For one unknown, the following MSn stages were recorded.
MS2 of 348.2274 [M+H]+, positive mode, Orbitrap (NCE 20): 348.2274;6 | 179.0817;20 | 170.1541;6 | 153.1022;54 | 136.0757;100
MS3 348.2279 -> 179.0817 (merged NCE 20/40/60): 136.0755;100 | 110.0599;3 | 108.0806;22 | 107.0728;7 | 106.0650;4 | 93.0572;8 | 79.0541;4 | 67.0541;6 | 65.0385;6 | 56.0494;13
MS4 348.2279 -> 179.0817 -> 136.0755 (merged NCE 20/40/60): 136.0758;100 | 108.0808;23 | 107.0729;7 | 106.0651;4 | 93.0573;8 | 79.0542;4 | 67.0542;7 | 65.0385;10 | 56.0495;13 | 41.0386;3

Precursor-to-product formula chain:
C19H30N3O3+ -(C10H19NO)-> C9H11N2O2+ -(CHNO)-> C8H10NO+
Question: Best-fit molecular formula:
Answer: C19H29N3O3
Question: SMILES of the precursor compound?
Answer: Cc1ccc(CNC(=O)NC2CCC3(CCOCC3)CC2)c(=O)n1C
